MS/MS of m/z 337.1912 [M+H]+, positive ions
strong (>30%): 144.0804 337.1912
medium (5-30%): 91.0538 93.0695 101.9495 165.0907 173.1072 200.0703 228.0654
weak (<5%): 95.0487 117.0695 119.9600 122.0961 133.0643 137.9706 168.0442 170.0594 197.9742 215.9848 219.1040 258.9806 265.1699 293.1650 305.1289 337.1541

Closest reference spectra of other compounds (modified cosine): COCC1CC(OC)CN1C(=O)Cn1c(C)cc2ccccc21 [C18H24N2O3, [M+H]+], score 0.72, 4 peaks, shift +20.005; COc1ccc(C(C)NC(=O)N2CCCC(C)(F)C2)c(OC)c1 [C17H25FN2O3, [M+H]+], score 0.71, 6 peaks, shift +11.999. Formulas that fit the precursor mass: C21H24N2O2 (+0.4 ppm), C13H25F5N2O2 (+0.9 ppm), C8H23F3N8O3 (-1.8 ppm), C16H24F4N2O (+4.3 ppm); 15 CHNOPSFCl formulas within 5 ppm. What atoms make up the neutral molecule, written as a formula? C21H24N2O2. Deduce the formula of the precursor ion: C21H25N2O2+. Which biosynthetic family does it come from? Alkaloids > Tryptophan alkaloids > Iboga type. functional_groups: ester, methoxy, tertiary amine, benzene ring, indole, piperidine. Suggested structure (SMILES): CCC1=CC2CN3CCc4c([nH]c5ccccc45)C(C(=O)OC)(C2)C13. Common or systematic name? Catharanthine. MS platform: Orbitrap ID-X. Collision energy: merged NCE 20/30/60.
